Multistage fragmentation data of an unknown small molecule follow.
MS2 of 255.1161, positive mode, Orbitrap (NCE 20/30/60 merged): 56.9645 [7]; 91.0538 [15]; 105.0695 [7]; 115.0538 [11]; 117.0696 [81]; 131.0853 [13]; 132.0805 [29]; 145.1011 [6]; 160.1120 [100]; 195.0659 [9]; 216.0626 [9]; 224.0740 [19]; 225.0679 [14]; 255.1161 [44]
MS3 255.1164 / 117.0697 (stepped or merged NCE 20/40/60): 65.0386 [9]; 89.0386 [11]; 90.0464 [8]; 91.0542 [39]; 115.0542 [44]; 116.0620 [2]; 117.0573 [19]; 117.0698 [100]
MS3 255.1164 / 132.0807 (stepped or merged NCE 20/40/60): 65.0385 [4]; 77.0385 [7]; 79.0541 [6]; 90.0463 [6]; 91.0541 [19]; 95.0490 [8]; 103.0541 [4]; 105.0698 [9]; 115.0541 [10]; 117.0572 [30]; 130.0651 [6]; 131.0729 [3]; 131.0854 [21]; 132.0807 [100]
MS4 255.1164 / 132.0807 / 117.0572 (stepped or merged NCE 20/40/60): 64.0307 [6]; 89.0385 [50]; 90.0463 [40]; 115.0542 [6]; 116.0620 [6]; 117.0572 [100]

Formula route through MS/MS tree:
C12H19N2O2S+, minus C3H10N2O2S gives C9H9+
C12H19N2O2S+, minus C3H9NO2S gives C9H10N+, minus CH3 gives C8H7N+
ADDUCT: [M+H]+
FORMULA: C12H18N2O2S
SMILES: N1(S(=O)(=O)NC)CCCc2ccccc2CC1
